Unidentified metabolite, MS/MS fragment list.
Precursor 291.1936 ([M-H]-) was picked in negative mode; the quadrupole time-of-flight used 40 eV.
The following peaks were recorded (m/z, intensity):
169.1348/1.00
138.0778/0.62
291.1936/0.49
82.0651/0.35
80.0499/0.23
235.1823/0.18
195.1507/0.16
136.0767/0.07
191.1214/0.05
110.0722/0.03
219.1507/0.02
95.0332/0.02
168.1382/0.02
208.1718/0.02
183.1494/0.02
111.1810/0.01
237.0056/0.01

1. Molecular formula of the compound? C14H24N6O
2. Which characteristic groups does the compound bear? amide, tertiary amine, piperidine, pyrrolidine
3. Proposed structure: C(C)(C)N1CCC(C(=O)N2CCCC2c2nnn[nH]2)CC1
